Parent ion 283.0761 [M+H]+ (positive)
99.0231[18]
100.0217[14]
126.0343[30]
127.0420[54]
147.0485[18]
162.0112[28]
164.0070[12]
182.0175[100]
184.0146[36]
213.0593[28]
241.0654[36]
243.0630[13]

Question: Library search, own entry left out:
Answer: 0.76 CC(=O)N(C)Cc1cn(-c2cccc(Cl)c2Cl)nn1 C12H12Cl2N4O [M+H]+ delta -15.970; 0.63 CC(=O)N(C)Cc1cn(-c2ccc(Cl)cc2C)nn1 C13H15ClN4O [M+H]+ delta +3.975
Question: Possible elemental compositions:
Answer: C12H12ClFN4O (+1.6 ppm), C12H20ClFS2 (+3.3 ppm), C10H16FO6P (+7.0 ppm); 44 CHNOPSFCl formulas within 10 ppm
Question: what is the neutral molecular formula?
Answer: C12H12ClFN4O
Question: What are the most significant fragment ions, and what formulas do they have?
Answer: 241.0654 C10H11ClFN4+
Question: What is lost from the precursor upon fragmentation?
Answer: C2H2O (ketene) to 241.0654
Question: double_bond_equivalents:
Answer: 8
Question: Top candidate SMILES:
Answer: CC(=O)N(C)Cc1cn(-c2ccc(Cl)cc2F)nn1
Question: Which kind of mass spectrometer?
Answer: Bruker timsTOF Pro 2
Question: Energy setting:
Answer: stepped 20/40/60 eV
Question: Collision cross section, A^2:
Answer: 159.8
